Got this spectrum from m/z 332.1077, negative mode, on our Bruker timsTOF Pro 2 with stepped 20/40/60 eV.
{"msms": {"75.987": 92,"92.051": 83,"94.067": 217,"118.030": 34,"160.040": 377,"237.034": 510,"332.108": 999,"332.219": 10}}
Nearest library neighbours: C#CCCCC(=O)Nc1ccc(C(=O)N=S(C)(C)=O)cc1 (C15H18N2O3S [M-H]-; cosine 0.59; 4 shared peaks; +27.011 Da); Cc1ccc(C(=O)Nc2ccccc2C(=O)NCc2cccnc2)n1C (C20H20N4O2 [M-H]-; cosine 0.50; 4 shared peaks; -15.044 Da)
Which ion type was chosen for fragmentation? [M-H]-
Proposed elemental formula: C16H19N3O3S
Label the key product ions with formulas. 237.034 C10H9N2O3S-, 94.067 C6H8N-, 75.987 CH2NOS-
Functional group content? amide, nitrile, benzene ring
Structure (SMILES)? CS(C)(=O)=NC(=O)c1ccc(NC(=O)C2(C#N)CCCC2)cc1
